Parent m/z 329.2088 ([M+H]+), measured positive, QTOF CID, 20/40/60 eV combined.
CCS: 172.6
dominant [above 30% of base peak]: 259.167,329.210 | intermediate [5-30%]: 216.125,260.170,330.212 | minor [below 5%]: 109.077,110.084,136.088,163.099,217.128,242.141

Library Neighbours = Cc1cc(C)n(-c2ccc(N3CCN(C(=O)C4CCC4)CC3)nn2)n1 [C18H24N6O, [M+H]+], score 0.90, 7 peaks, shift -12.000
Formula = C17H24N6O
Fragments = 259.167 C13H19N6+; 216.125 C11H14N5+; 110.084 C6H10N2+; 109.077 C6H9N2+
Smiles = Cc1cc(C)n(-c2cncc(N3CCN(C(=O)C(C)C)CC3)n2)n1
